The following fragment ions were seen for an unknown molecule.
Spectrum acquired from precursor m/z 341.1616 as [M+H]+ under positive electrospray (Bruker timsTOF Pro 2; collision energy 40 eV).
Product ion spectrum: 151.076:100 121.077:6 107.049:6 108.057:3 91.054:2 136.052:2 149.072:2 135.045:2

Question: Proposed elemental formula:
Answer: C18H20N4O3
Question: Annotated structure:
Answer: COc1ccc(Cc2noc(C3CCn4ccnc4C3)n2)cc1OC
